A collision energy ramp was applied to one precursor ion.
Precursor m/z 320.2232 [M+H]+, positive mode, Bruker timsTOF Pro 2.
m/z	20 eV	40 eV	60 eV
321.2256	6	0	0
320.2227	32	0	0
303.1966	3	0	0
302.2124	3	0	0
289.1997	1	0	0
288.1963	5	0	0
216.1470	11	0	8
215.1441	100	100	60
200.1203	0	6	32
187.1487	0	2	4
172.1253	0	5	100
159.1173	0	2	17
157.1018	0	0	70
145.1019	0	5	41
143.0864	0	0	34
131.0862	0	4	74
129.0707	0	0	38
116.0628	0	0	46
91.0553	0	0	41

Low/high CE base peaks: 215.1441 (C15H19O+) / 172.1253 (C13H16+).
{"formula": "C19H29NO3", "smiles": "COCC(O)CNC(=O)c1ccc2c(c1)C(C)(C)CCC2(C)C"}
